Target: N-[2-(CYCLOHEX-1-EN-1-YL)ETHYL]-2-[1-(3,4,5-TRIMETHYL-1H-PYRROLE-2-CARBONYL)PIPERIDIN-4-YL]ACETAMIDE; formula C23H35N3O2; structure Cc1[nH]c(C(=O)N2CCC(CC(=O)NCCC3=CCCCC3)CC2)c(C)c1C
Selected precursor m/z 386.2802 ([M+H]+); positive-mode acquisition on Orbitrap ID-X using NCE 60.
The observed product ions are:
67.054 / 8 <C5H7+>, 82.065 / 32 <C5H8N+>, 83.049 / 5 <C5H7O+>, 91.054 / 3 <C7H7+>, 108.081 / 2 <C7H10N+>
109.101 / 7 <C8H13+>, 126.091 / 100 <C7H12NO+>, 136.076 / 20 <C8H10NO+>, 234.186 / 3 <C15H24NO+>, 251.212 / 3 <C15H27N2O+>
